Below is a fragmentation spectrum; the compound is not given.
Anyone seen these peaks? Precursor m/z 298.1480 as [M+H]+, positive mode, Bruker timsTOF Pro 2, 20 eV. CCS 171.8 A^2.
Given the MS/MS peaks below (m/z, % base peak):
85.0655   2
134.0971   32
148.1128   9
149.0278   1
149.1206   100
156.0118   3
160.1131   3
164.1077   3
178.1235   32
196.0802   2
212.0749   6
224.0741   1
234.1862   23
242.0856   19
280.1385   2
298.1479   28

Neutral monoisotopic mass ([M+H]+): 298.1480 - 1.0073 = 297.1407 Da
Only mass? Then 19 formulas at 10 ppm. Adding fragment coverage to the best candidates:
C13H17F2N5O +2.0 ppm, 90%
C15H23NO3S +2.9 ppm, 100%
C9H24N5O2PS +6.4 ppm, 85%
C8H20FN7O2S +8.1 ppm, 88%
Note: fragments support C15H23NO3S best. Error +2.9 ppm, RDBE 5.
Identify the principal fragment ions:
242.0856 C11H16NO3S+, loss of butene (C4H8)
212.0749 C10H14NO2S+, loss of C5H10O
149.1206 C10H15N+, loss of C5H9O3S
148.1128 C10H14N+, loss of C5H10O3S
134.0971 C9H12N+, loss of C6H12O3S
Putative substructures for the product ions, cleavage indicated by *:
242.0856 *c1ccc(NS(=O)(=O)CC2CCCO2)cc1
212.0749 *S(=O)(=O)Nc1ccc(C(C)(C)C)cc1
149.1206 *Nc1ccc(C(C)(C)C)cc1
148.1128 *Nc1ccc(C(C)(C)C)cc1
The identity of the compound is CC(C)(C)c1ccc(NS(=O)(=O)CC2CCCO2)cc1, formula C15H23NO3S.
